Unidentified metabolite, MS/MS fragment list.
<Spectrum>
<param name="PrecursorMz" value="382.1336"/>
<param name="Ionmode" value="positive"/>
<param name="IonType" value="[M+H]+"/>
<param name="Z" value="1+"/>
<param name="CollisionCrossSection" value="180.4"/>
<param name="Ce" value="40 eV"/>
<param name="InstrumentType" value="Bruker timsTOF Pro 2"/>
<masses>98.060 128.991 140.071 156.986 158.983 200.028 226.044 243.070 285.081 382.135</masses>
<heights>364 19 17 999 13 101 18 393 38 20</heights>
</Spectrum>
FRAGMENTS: 243.070 C11H13ClFN2O+; 156.986 C7H3ClFO+; 98.060 C5H8NO+
FORMULA: C18H21ClFN3O3
RDBE: 9
NAME: 6-{2-[4-(4-chloro-2-fluorobenzoyl)piperazin-1-yl]-2-oxoethyl}piperidin-2-one
SMILES: O=C1CCCC(CC(=O)N2CCN(C(=O)c3ccc(Cl)cc3F)CC2)N1
